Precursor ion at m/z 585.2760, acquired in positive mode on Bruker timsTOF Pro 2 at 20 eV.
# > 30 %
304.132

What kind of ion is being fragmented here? [2M+Na]+
How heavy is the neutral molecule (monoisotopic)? 281.1427
Elemental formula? C15H20FNO3
